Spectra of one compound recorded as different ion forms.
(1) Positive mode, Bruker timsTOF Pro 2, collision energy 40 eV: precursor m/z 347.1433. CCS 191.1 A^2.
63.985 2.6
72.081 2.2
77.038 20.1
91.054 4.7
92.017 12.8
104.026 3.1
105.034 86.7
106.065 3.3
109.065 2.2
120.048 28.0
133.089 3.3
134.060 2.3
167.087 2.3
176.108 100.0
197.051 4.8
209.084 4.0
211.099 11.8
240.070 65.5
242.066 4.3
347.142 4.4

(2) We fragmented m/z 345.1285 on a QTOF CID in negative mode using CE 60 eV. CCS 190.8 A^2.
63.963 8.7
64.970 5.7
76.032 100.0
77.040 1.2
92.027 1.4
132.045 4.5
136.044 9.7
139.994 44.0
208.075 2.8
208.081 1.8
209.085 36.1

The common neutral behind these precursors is 346.1360 from 347.1433 as [M+H]+; 346.1358 from 345.1285 as [M-H]-.
{"formula": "C18H22N2O3S", "fragments": "from the [M-H]- precursor, 209.085 C14H11NO-; 139.994 C6H4O2S-; 136.044 C4H10NO2S-; 76.032 C6H4-; 63.963 O2S-", "smiles": "CCN(CC)S(=O)(=O)c1ccc(C(=O)Nc2cccc(C)c2)cc1"}
